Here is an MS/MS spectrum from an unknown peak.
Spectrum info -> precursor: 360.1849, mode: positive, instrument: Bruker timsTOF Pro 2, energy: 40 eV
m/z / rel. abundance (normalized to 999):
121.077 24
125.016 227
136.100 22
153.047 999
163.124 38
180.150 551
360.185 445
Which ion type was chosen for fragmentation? [M+H]+. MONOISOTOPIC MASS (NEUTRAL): 359.1764. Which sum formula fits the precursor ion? C20H27ClN3O+. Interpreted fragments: 180.150 C10H18N3+; 163.124 C10H15N2+; 153.047 C9H10Cl+; 125.016 C7H6Cl+. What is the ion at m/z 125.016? C7H6Cl+. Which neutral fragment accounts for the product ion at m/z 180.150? C10H9ClO. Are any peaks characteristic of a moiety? 125.016 = chlorobenzyl. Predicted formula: C20H26ClN3O. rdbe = 9. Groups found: amide; benzene ring; piperidine; imidazole; aryl chloride. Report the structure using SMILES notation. Cn1ccnc1CC1CCCN(C(=O)C(C)(C)c2ccc(Cl)cc2)C1.
